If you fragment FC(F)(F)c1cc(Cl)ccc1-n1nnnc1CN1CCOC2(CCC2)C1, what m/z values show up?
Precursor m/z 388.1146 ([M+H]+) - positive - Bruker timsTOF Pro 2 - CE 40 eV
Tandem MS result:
110.097|5
112.075|7
140.107|100
CCS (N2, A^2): 184.5
